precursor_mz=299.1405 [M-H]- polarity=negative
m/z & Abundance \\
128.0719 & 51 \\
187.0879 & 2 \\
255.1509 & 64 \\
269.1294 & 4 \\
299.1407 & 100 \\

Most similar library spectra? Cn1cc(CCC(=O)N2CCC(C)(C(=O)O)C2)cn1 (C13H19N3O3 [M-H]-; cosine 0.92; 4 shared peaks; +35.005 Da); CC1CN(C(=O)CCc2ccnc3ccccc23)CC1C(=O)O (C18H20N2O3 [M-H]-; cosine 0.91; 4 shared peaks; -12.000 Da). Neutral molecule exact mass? 300.1474. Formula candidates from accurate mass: C8H22FN6O3P (+0.9 ppm), C17H20N2O3 (+1.3 ppm), C12H21ClN6O (+4.1 ppm), C15H19F3N2O (+9.4 ppm); 33 CHNOPSFCl formulas within 10 ppm. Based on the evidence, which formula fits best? C17H20N2O3. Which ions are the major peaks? 269.1294 C16H17N2O2-, 255.1509 C16H19N2O-, 128.0719 C6H10NO2-. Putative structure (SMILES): Cc1cn(CC(=O)N2CCC(C)(C(=O)O)C2)c2ccccc12. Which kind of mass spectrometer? Bruker timsTOF Pro 2. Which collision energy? 20 eV. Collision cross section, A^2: 178.9.
